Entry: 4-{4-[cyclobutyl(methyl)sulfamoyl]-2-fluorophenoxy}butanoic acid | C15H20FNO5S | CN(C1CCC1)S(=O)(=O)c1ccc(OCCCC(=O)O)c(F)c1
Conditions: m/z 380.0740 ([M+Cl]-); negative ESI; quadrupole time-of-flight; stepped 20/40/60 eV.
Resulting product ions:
S (above 30% of base peak): [258.0616 [C11H13FNO3S-]]
M (5-30%): [110.0180; 126.0120; 173.9797]
CCS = 179.4
